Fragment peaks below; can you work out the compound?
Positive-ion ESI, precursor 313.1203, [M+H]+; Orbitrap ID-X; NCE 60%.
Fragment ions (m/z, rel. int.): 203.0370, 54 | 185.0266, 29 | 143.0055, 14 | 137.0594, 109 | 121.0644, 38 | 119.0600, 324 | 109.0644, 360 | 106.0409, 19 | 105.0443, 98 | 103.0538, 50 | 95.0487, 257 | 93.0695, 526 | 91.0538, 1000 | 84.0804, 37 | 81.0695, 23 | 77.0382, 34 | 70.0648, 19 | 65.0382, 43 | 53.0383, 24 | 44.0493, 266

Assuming [M+H]+, subtracting the adduct gives 313.1203 - 1.0073 = 312.1130 Da for the neutral.
26 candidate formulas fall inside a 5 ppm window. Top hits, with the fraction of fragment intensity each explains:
C8H21N6O3PS -1.0 ppm, 84%
C15H13FN6O -1.5 ppm, 95%
C14H17FN2O5 +2.8 ppm, 97%
C10H16N8O2S +4.3 ppm, 97%
C14H20N2O4S -4.3 ppm, 100%
Formula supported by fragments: C14H20N2O4S, -4.3 ppm, RDBE 6.
Fragment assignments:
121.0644 C8H9O+, loss of C6H12N2O3S
109.0644 C7H9O+, loss of C7H12N2O3S
103.0538 C8H7+, loss of C6H14N2O4S
93.0695 C7H9+, loss of C7H12N2O4S
91.0538 C7H7+, loss of C7H14N2O4S
77.0382 C6H5+, loss of C8H16N2O4S; phenyl
44.0493 C2H6N+, loss of C12H15NO4S
Output: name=N-cyclopropyl-2-[[(2-methoxy-5-methylphenyl)sulfonyl](methyl)amino]acetamide; formula=C14H20N2O4S; smiles=COc1ccc(C)cc1S(=O)(=O)N(C)CC(=O)NC1CC1
